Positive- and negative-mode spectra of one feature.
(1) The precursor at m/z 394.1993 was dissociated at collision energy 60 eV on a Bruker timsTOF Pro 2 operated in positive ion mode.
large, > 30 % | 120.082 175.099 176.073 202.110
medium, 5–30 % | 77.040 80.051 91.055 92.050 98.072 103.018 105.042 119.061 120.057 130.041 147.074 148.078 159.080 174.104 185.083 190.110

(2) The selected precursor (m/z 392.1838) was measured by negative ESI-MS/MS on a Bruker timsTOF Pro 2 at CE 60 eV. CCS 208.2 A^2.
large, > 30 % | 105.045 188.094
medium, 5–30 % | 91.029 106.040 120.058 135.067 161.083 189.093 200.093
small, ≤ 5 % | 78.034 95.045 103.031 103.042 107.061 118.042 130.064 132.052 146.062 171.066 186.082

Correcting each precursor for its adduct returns 393.1920 from 394.1993 as [M+H]+, 393.1911 from 392.1838 as [M-H]-.
Formula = C20H23N7O2
Fragments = from the [M+H]+ precursor, 202.110 C10H12N5+; 176.073 C10H10NO2+; 175.099 C9H11N4+; 120.082 C8H10N+; 92.050 C6H6N+
Smiles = CCc1nnc(C2CN(C(=O)c3ccc(C(=O)N(C)C)cc3)Cc3c[nH]nc32)[nH]1
Name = 4-[7-(5-ethyl-4H-1,2,4-triazol-3-yl)-2H,4H,5H,6H,7H-pyrazolo[4,3-c]pyridine-5-carbonyl]-N,N-dimethylbenzamide
